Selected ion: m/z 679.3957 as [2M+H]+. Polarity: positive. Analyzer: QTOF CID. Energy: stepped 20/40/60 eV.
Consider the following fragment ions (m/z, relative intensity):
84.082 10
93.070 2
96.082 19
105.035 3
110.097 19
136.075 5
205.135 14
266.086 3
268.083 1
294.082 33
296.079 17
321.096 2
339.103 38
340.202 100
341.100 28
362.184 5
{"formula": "C20H25N3O2", "smiles": "CN(C(=O)c1ccccc1)C1CC2CCC(C1)N2C(=O)CCCC#N"}
